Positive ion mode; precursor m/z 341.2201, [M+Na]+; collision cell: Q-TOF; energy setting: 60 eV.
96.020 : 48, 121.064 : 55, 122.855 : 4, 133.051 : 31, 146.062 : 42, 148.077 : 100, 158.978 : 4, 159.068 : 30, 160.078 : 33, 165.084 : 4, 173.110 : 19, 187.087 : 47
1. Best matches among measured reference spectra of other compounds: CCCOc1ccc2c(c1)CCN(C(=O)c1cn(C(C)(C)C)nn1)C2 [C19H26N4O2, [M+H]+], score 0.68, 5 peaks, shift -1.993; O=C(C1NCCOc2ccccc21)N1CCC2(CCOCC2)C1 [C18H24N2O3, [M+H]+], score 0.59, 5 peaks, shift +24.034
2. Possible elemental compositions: C19H30N2O2 (+0.5 ppm), C12H30N8S (-1.7 ppm), C17H35O3P (-4.7 ppm), C18H35ClO2 (-5.3 ppm), C12H27FN8O (+5.3 ppm); 9 CHNOPSFCl formulas within 10 ppm
3. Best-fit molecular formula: C19H30N2O2
4. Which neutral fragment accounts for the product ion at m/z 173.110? C8H17NaO2
5. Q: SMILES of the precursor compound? NC(=O)C1C2CCCC2CN1C(=O)C1CCC2CCCCC2C1
6. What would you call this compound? 2-(decahydronaphthalene-2-carbonyl)-octahydrocyclopenta[c]pyrrole-1-carboxamide
